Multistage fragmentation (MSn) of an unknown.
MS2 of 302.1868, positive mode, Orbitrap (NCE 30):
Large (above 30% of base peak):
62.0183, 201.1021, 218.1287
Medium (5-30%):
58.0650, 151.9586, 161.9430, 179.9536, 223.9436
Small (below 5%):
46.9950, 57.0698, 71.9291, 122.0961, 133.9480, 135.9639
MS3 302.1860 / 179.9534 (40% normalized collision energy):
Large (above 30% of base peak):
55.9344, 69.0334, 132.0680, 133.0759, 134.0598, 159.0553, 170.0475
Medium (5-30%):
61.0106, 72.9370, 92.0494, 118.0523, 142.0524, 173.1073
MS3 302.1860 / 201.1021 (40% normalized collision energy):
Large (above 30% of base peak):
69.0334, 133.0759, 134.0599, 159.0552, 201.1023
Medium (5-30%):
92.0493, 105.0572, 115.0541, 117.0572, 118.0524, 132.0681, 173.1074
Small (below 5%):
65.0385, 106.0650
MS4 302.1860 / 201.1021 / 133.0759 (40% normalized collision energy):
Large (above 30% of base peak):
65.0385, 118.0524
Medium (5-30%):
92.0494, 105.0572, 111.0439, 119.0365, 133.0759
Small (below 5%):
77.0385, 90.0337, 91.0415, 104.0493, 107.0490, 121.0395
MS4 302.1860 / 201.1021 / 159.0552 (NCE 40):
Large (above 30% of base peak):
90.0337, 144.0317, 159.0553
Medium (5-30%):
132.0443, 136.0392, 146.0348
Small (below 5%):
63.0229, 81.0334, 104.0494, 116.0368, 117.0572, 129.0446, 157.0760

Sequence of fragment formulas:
C17H24N3O2+, minus C5H11NO gives C12H13N2O+, minus C4H4O gives C8H9N2+
C17H24N3O2+, minus C5H11NO gives C12H13N2O+, minus C3H6 gives C9H7N2O+
ADDUCT: [M+H]+
FORMULA: C17H23N3O2
SMILES: c1ccc(NC(=O)C2CC2)cc1C(C)=NNC(=O)CCCC
